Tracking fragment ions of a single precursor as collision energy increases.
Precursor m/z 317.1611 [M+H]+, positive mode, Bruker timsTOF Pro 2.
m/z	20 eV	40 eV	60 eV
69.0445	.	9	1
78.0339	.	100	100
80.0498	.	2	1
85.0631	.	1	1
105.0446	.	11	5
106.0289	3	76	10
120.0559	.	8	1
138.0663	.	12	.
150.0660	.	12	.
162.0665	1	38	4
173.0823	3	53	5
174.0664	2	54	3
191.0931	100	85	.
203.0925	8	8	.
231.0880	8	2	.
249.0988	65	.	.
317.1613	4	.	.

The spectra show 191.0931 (C9H11N4O+) as the strongest signal at low energy, with 78.0339 (C5H4N+) taking its place at high energy.
fragments: 249.0988 C11H13N4O3+; 191.0931 C9H11N4O+; 174.0664 C9H8N3O+; 173.0823 C9H9N4+; 162.0665 C8H8N3O+; 150.0660 C7H8N3O+; 138.0663 C6H8N3O+; 78.0339 C5H4N+
formula: C16H20N4O3
smiles: O=C(COC1CCCC1)NCCc1noc(-c2ccccn2)n1
name: 2-(cyclopentyloxy)-N-{2-[5-(pyridin-2-yl)-1,2,4-oxadiazol-3-yl]ethyl}acetamide
